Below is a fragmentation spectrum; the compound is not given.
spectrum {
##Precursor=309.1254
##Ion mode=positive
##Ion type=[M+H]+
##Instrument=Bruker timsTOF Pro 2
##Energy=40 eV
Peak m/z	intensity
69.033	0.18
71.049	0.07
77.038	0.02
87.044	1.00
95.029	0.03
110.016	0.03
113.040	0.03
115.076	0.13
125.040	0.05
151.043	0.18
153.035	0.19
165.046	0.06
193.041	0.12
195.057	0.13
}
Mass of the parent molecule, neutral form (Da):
308.1172
Which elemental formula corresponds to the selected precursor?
C15H18FN2O4+
Peak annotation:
195.057 C9H8FN2O2+; 87.044 C4H7O2+; 69.033 C4H5O+
Note: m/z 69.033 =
C4H5O+
Interpret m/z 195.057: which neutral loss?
C6H10O2
Characteristic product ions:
77.038 = phenyl
Assigned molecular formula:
C15H17FN2O4
Degrees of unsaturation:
8
Predicted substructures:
methoxy, benzene ring, aryl fluoride
Best-matching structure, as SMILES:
CCOC1(c2nnc(-c3cccc(OC)c3F)o2)CCOC1
